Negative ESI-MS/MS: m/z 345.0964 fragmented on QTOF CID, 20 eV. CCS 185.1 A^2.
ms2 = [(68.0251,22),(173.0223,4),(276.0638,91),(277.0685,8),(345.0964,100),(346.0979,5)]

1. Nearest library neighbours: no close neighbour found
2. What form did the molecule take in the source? [M-H]-
3. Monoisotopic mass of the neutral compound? 346.1041
4. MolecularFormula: C17H13F3N4O
5. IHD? 12
6. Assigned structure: O=C(NC(Cn1cncn1)c1ccccc1)c1cc(F)c(F)c(F)c1
